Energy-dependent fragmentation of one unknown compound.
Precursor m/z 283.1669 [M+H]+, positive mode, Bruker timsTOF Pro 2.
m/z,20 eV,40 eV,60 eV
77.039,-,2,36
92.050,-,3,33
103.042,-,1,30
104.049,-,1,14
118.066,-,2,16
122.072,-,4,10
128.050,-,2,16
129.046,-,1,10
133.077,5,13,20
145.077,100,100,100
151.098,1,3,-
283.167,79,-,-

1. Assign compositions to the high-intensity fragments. 145.077 C9H9N2+; 133.077 C8H9N2+; 129.046 C8H5N2+; 128.050 C9H6N+; 122.072 C6H8N3+; 77.039 C6H5+
2. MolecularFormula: C15H18N6
3. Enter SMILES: c12ccccc1nc(CNC1CCc3ncnn3C1)n2C
